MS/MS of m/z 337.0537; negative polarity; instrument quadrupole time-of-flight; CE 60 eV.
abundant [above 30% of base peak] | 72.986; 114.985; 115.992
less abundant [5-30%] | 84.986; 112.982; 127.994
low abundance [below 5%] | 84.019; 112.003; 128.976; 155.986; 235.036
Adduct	[M-H]-
Formula	C14H15ClN4O2S
Smiles	O=C(CSc1n[nH]c(=O)[nH]1)NC1(c2ccc(Cl)cc2)CCC1
